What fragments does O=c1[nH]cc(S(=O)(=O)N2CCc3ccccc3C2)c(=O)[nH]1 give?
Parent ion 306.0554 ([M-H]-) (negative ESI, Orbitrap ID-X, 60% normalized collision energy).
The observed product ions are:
41.998(100%) 60.975(9%) 82.017(28%) 110.012(61%) 111.020(2%) 126.007(12%) 173.974(7%)
